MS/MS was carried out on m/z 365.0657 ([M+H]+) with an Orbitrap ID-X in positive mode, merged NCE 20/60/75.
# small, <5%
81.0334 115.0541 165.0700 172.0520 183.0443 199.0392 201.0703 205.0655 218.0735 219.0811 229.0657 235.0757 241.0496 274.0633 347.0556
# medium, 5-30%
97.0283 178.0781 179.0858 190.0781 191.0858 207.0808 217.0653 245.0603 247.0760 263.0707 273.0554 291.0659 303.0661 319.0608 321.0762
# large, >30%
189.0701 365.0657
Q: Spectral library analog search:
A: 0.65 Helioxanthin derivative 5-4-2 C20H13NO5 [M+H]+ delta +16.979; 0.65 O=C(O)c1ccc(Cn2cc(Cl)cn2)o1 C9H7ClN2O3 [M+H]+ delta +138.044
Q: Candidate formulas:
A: C20H12O7 (+0.3 ppm), C12H18FN4O2PS2 (-2.4 ppm), C12H15F2N4O3PS (+3.8 ppm); 78 CHNOPSFCl formulas within 5 ppm
Q: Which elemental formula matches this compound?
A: C20H12O7
Q: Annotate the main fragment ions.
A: 321.0762 C19H13O5+, 319.0608 C19H11O5+, 303.0661 C19H11O4+, 291.0659 C18H11O4+, 273.0554 C18H9O3+, 199.0392 C12H7O3+, 183.0443 C12H7O2+, 97.0283 C5H5O2+
Q: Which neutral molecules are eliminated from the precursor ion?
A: CO2 (carbon dioxide) to 321.0762; CH2O2 (formic acid (or H2O + CO)) to 319.0608
Q: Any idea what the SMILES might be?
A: O=C1OC2(c3ccccc31)c1ccc(O)c(O)c1Oc1c2ccc(O)c1O
Q: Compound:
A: Gallein
